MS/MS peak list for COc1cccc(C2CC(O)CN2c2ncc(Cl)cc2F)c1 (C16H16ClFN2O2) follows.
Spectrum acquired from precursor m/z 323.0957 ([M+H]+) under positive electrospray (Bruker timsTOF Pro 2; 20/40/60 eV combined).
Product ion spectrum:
+++ >30%: 129.9859 [C5H2ClFN+] 144.0575 147.0125 [C5H5ClFN2+] 159.0811 171.0127 [C7H5ClFN2+] 189.0232 [C7H7ClFN2O+] 323.0964 [C16H17ClFN2O2+]
++ 5-30%: 115.0547 [C9H7+] 116.0624 [C9H8+] 127.0547 [C10H7+] 146.0048 305.0857 [C16H15ClFN2O+]
